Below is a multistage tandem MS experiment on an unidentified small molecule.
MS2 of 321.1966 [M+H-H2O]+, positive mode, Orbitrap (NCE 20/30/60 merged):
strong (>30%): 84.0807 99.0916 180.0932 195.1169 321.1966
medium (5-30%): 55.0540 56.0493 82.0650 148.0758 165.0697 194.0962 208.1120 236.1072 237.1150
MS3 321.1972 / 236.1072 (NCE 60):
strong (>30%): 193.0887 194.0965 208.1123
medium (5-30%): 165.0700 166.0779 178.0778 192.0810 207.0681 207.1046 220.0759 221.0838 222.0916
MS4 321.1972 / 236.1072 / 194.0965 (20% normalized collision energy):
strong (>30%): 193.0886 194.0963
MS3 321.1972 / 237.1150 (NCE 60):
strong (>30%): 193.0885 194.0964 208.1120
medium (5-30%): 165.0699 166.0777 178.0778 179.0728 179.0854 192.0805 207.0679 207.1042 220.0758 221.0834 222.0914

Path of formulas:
C21H25N2O+, minus C5H11N gives C16H14NO+, minus C2H2O gives C14H12N+
C21H25N2O+, minus C5H10N gives C16H15NO+
Formula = C21H26N2O2
Class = Diphenylmethanes
Smiles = Cc1cccc(C(O)(C(=O)NN2CCCCC2)c2cccc(C)c2)c1
Name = 2-hydroxy-2,2-bis(3-methylphenyl)-N-(1-piperidinyl)acetamide
